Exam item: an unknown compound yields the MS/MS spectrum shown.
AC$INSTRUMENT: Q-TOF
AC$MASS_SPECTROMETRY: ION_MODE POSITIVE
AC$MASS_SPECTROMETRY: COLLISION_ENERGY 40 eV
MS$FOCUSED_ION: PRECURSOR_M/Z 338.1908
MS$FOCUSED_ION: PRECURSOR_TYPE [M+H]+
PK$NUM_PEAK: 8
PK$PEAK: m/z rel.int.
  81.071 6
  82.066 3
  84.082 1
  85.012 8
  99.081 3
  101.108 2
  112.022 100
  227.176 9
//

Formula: C17H27N3O2S
Smiles: CCC1CCC(C(=O)N(Cc2scnc2C)CC2CCNC2)O1
Name: 5-ethyl-N-[(4-methyl-1,3-thiazol-5-yl)methyl]-N-[(pyrrolidin-3-yl)methyl]oxolane-2-carboxamide
